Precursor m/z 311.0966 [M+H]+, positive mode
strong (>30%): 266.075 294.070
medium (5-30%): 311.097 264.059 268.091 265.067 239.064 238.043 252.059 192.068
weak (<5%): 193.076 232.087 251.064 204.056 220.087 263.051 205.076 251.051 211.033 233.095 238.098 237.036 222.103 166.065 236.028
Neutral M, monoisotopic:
310.0888
Candidate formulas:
C17H20Cl2O (+0.7 ppm), C16H14N4OS (+1.6 ppm), C13H21ClFO3P (-2.5 ppm), C14H21Cl2FO2 (-3.0 ppm); 29 CHNOPSFCl formulas within 5 ppm
Top-ranked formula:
C16H14N4OS
Structure, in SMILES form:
N#Cc1c(SCC(N)=O)nc2c(c1-c1cccnc1)CCC2
MS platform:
Orbitrap ID-X, MSn scans merged into one pseudo-MS2
Collision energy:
stepped or merged NCE 20/30/40/60
